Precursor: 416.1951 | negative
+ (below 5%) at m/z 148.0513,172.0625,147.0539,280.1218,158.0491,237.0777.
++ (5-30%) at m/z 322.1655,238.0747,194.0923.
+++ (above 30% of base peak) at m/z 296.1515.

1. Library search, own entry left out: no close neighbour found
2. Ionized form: [M+HCOO]-
3. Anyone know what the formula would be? C19H25N5O3
4. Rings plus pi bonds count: 10
5. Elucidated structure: CC(C)Oc1cccc(CN(C)c2ncnc3c2ncn3C(CO)CO)c1
6. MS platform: Bruker timsTOF Pro 2
7. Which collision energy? 40 eV
8. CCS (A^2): 200.6
